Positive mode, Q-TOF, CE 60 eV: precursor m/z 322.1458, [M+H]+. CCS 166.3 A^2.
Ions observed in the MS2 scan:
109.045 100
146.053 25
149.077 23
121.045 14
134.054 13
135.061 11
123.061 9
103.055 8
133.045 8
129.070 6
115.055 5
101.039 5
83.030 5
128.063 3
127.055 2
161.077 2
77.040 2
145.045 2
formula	C17H20FNO4
smiles	O=C(O)C1CCN(C(=O)C2(c3cccc(F)c3)CCOCC2)C1
